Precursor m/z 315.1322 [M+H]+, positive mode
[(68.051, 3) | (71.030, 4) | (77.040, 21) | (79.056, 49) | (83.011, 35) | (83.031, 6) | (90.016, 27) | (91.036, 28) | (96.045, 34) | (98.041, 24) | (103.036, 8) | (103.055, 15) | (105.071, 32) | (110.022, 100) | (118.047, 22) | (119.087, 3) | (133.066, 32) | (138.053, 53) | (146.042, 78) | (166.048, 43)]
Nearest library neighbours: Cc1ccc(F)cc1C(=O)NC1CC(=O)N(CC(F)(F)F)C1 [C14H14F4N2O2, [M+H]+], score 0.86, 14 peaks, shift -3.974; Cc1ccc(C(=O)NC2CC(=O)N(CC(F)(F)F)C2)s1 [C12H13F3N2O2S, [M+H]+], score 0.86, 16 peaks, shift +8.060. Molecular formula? C15H17F3N2O2. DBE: 7. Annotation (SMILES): CCc1ccc(C(=O)NC2CC(=O)N(CC(F)(F)F)C2)cc1. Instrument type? Bruker timsTOF Pro 2. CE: 60 eV.
